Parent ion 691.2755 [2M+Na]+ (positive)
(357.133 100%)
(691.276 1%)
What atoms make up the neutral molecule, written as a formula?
C19H18N4O2
Major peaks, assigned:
357.133 C19H18N4NaO2+
Instrument:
Bruker timsTOF Pro 2
Energy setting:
stepped 20/40/60 eV
CCS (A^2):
247.1
